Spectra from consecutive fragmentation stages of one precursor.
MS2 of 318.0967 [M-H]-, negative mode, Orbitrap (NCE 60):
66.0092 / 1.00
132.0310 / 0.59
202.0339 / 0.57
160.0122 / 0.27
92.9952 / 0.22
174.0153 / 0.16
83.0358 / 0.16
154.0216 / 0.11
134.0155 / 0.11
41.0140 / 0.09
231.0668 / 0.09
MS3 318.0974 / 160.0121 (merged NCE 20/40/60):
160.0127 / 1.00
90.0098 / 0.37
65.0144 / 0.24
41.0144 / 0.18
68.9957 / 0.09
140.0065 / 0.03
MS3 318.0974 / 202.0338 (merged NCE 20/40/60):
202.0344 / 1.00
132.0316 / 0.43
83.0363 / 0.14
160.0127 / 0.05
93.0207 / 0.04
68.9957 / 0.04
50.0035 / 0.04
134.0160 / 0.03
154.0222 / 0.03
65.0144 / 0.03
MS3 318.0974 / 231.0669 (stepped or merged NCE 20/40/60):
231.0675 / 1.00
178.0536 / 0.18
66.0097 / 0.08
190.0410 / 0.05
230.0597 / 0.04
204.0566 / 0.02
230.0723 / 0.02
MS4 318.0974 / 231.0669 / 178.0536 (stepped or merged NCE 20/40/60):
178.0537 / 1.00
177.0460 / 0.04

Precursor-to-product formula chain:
C15H11F3N5-, minus C9H8 gives C6H3F3N5-
C15H11F3N5-, minus CH4F3N gives C14H7N4-
1. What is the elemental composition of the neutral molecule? C15H12F3N5
2. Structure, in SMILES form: FC(F)(F)c1cc(NCC2Cc3ccccc32)n2ncnc2n1
